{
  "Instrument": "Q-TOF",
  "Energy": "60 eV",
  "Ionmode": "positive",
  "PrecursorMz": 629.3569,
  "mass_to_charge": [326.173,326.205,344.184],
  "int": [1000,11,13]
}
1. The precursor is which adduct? [2M+Na]+
2. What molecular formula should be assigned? C18H25NO3
3. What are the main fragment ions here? 326.173 C18H25NNaO3+
